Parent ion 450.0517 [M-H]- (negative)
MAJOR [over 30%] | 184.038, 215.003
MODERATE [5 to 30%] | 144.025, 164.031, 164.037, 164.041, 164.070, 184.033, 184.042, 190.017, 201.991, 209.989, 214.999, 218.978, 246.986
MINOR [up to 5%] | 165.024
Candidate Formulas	C18H13ClF3N7S (-0.9 ppm), C11H17Cl2F2N7O6 (+1.0 ppm), C19H11FN7O4P (-1.0 ppm), C14H20F3NO8S2 (+1.6 ppm), C25H10F5NO2 (-9.3 ppm); 345 CHNOPSFCl formulas within 10 ppm
Formula	C18H13ClF3N7S
Fragments	218.978 C10H4ClN2S-; 209.989 C8H5ClN3S-; 190.017 C9H5ClN3-
Rdbe	14
Smiles	Cn1c(SCc2nnnn2-c2ccc(C(F)(F)F)cc2)nnc1-c1ccccc1Cl
Instrument	Bruker timsTOF Pro 2
Collision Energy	60 eV
Ccs	196.3
